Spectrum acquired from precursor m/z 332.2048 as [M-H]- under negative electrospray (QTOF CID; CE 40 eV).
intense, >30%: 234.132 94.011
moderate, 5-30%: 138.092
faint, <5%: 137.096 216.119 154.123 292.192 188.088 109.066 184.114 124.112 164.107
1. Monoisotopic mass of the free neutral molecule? 333.2116
2. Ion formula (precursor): C17H28F2NO3-
3. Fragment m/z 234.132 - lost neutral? C6H10O
4. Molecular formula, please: C17H29F2NO3
5. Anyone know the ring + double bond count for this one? 3
6. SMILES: O=C(NC(CCO)C1CCCCC1)C(F)(F)C1(O)CCCCC1
7. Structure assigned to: N-(1-cyclohexyl-3-hydroxypropyl)-2,2-difluoro-2-(1-hydroxycyclohexyl)acetamide
